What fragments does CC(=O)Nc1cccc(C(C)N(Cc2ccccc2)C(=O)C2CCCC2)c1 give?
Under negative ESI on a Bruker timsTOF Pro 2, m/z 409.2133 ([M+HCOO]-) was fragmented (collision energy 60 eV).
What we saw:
(104.0516,3%) [C7H6N-]; (118.0667,100%) [C8H8N-]; (120.0839,3%) [C8H10N-]; (144.0446,3%); (160.0766,93%) [C10H10NO-]; (162.0911,2%); (202.1235,66%)
CCS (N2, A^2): 201.4
